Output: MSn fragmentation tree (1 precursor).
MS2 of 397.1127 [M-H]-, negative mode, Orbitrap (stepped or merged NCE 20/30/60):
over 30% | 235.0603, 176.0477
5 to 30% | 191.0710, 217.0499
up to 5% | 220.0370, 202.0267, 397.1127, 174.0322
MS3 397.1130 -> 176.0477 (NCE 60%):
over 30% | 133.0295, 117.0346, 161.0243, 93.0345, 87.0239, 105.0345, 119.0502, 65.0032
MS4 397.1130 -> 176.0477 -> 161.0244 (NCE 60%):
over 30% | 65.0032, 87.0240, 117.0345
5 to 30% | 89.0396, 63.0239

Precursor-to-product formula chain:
C18H21O10- -(C8H13O7)-> C10H8O3- -(CH3)-> C9H5O3-
Suggest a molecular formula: C18H22O10. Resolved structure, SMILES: COc1cc2occc2c(OC2OC(CO)C(O)C(O)C2O)c1CCC(=O)O. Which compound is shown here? 5-Benzofuranpropanoic acid, 4-(beta-D-glucopyranosyloxy)-6-methoxy-.
